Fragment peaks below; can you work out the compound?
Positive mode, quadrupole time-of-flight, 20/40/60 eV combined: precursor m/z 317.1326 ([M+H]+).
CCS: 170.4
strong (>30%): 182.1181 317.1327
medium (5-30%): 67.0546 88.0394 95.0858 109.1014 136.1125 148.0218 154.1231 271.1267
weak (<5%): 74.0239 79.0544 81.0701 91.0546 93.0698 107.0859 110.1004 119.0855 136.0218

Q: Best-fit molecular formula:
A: C17H20N2O2S
Q: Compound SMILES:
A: O=C(O)C1CC2CCCCC2N1Cc1nc2ccccc2s1
Q: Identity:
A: 1-[(1,3-benzothiazol-2-yl)methyl]-octahydro-1H-indole-2-carboxylic acid
